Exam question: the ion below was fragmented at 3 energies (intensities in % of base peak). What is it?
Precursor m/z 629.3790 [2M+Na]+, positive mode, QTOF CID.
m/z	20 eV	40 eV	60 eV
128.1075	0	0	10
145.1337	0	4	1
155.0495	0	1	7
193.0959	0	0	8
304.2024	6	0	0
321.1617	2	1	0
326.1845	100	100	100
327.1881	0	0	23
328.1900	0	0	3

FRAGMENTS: 326.1845 C17H25N3NaO2+
FORMULA: C17H25N3O2
SMILES: CC(C)(C)C(=O)NCCNC(=O)NC1Cc2ccccc2C1
